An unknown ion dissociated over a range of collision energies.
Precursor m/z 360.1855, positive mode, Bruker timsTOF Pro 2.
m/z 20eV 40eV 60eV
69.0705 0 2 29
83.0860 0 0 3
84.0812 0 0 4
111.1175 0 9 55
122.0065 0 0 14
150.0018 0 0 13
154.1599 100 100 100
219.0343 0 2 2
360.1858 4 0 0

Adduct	[M+H]+
Formula	C18H25N5OS
Smiles	CN(Cc1nnc2n(C)c(=O)c3sccc3n12)C1CCC(C)(C)CC1
